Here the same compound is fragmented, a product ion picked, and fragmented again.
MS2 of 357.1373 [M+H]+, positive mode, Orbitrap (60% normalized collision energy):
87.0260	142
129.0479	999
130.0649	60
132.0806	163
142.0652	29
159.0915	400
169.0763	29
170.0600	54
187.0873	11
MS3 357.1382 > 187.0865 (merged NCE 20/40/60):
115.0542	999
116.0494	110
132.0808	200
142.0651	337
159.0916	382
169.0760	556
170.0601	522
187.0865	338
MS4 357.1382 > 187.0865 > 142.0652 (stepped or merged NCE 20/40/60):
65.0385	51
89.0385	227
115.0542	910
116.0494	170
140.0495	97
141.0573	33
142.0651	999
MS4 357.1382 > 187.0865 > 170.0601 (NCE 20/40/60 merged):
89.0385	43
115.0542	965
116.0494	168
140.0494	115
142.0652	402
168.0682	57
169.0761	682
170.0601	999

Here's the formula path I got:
C18H21N4O2S+ -(C7H10N2OS)-> C11H11N2O+ -(CH3NO)-> C10H8N+
C18H21N4O2S+ -(C7H10N2OS)-> C11H11N2O+ -(H3N)-> C11H8NO+
{"formula": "C18H20N4O2S", "smiles": "c1ccc2c(CC(NC(C)=O)C(=O)Nc3nc(C)c(C)s3)c[nH]c2c1"}
